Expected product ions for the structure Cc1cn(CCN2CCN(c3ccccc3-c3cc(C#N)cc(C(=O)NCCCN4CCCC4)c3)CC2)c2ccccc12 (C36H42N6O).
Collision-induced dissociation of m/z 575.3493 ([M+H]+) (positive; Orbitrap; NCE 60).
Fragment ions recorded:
over 30%: [84.081 [C5H10N+], 158.097 [C11H12N+], 160.112 [C11H14N+]]
5 to 30%: [72.081 [C4H10N+], 110.096 [C7H12N+], 143.073 [C10H9N+], 315.126 [C19H15N4O+], 344.165 [C21H20N4O+]]
